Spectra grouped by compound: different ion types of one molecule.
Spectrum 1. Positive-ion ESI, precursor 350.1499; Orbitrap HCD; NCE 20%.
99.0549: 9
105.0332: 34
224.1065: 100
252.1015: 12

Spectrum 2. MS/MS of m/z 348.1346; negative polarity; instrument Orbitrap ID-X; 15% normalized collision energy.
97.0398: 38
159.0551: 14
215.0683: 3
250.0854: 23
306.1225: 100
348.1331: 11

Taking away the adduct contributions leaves 349.1426 from 350.1499 as [M+H]+, 349.1419 from 348.1346 as [M-H]-.
formula	C20H19N3O3
fragments	from the [M+H]+ precursor, 252.1015 C16H14NO2+, 224.1065 C15H14NO+, 105.0332 C7H5O+, 99.0549 C4H7N2O+
smiles	Cc1cc(NC(=O)C(Cc2ccccc2)NC(=O)c2ccccc2)no1
